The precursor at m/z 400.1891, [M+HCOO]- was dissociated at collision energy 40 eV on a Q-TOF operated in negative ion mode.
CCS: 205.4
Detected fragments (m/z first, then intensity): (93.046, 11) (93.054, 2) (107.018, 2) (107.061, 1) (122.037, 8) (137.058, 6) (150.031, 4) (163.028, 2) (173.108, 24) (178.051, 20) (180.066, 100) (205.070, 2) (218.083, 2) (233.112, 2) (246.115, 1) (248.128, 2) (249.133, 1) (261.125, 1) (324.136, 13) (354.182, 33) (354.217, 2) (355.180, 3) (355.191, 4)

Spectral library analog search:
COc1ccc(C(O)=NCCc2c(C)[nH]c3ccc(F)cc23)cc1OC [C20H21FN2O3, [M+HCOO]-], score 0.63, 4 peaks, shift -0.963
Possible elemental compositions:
C11H27FN7O3P (+3.4 ppm), C20H25N3O3 (+3.7 ppm), C15H31F2N3S2 (-5.2 ppm); 42 CHNOPSFCl formulas within 10 ppm
Which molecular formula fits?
C20H25N3O3
Formula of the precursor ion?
C21H26N3O5-
What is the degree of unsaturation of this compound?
10
Proposed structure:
COc1ccc(C(=O)NCC2CCN(c3ccncc3)CC2)cc1OC
